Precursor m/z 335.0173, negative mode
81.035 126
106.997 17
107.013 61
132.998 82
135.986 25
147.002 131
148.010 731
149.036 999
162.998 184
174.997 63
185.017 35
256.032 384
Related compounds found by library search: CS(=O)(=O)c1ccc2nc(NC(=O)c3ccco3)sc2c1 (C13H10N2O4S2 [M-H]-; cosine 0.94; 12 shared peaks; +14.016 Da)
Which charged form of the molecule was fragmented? [M-H]-
Formulas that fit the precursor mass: C14H12N2O4S2 (+2.2 ppm), C17H9ClN4S (+2.8 ppm), C14H7ClF2N4O2 (+6.0 ppm), C14H5ClN8O (-8.7 ppm), C10H16Cl2F2N2O2S (-9.5 ppm); 120 CHNOPSFCl formulas within 10 ppm
MolecularFormula: C14H12N2O4S2
In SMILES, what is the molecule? Cc1ccc(C(=O)Nc2nc3ccc(S(C)(=O)=O)cc3s2)o1
Exam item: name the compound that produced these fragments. N-(6-methanesulfonyl-1,3-benzothiazol-2-yl)-5-methylfuran-2-carboxamide
Which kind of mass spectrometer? Bruker timsTOF Pro 2
Energy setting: 60 eV
Collision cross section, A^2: 180.4
